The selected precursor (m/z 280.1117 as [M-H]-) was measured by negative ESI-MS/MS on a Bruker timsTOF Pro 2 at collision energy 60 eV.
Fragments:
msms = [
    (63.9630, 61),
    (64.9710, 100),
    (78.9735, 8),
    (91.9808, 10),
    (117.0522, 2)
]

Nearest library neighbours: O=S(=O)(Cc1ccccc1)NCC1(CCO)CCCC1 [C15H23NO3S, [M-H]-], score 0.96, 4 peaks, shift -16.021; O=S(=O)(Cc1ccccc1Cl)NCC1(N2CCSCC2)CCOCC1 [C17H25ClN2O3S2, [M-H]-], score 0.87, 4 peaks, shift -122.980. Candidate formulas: C11H21FNO4P (-0.9 ppm), C13H19N3O2S (-2.9 ppm), C13H16F5N (-4.7 ppm), C10H20FN3O3S (-7.0 ppm), C18H16FNO (-9.3 ppm); 24 CHNOPSFCl formulas within 10 ppm. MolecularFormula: C13H19N3O2S. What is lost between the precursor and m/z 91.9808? C12H16N2. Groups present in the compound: primary amine, nitrile, sulfonamide, benzene ring. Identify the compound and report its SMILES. CCCC(N)CNS(=O)(=O)Cc1cccc(C#N)c1.
